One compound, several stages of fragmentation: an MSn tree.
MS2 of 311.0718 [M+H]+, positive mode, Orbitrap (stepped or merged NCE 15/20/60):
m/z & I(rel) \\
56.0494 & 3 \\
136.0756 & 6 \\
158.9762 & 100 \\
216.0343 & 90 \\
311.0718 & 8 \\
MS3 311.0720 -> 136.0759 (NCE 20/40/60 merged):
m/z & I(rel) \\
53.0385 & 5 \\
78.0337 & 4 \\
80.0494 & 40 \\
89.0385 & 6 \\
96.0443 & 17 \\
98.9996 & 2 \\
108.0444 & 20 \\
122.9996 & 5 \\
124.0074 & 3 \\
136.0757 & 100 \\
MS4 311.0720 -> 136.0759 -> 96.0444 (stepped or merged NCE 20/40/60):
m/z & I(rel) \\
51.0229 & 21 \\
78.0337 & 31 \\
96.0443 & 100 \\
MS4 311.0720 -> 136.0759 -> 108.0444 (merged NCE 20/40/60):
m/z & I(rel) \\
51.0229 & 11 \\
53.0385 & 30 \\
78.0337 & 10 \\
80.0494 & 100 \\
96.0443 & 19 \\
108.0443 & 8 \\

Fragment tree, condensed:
C15H17Cl2N2O+ -(C7H7Cl2N)-> C8H10NO+ -(C3H4)-> C5H6NO+
C15H17Cl2N2O+ -(C7H7Cl2N)-> C8H10NO+ -(C2H4)-> C6H6NO+
Formula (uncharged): C15H16Cl2N2O
Tentative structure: c1cc(Cl)c(Cl)c(CNCCCOc2ccccn2)c1
